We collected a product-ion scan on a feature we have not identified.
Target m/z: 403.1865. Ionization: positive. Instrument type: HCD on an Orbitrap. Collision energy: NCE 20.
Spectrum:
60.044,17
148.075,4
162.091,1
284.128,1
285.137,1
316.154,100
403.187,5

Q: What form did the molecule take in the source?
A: [M+H]+
Q: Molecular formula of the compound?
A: C21H26N2O6
Q: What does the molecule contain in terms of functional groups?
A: amide; alcohol; methoxy; primary amine; benzene ring
Q: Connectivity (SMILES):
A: c1c(C=Cc2cc(OC)c(OC)c(OC)c2)ccc(OC)c1NC(=O)C(N)CO
Q: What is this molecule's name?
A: Ombrabulin
